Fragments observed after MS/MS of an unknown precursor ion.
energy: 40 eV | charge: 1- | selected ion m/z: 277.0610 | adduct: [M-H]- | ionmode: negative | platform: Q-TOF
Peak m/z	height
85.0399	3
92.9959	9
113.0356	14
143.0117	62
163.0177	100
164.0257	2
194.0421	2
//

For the [M-H]- case the neutral comes to 277.0610 + 1.0073 = 278.0683 Da.
Mass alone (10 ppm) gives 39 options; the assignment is C11H10F4N2O2, error +1.6 ppm, RDBE 6.
Main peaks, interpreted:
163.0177 C7H3F4-, loss of C4H6N2O2
143.0117 C7H2F3-, loss of C4H7FN2O2
113.0356 C4H5N2O2-, loss of C7H4F4
On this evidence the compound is (2S)-2-{[3-fluoro-5-(trifluoromethyl)phenyl]formamido}propanamide (C11H10F4N2O2), SMILES CC(NC(=O)c1cc(F)cc(C(F)(F)F)c1)C(N)=O.
